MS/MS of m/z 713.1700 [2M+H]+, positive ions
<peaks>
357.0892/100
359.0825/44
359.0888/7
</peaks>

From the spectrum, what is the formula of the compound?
C15H18Cl2N4O2
Elemental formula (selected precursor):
C30H37Cl4N8O4+
MS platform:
Bruker timsTOF Pro 2
Energy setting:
20 eV
Collision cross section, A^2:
248.4
